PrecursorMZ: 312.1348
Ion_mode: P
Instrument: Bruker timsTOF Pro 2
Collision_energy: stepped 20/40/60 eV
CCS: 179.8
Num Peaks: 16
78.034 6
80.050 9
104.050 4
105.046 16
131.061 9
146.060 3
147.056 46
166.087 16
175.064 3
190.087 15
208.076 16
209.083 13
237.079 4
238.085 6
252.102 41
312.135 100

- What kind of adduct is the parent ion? [M+H]+
- Mass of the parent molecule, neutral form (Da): 311.1270
- Which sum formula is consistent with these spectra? C17H17N3O3
- RDB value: 11
- Proposed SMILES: COc1cc(C)c2c(c1)OC1(c3cccnc3)CC2NC(=O)N1
